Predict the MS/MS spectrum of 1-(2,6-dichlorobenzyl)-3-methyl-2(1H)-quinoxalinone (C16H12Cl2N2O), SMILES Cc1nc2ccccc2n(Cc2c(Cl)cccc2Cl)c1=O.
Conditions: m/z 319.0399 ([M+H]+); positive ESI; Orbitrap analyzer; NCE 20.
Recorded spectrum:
* 158.9762 Th / 17
* 160.0629 Th / 18
* 180.9841 Th / 3
* 255.0681 Th / 2
* 283.0637 Th / 3
* 319.0396 Th / 100
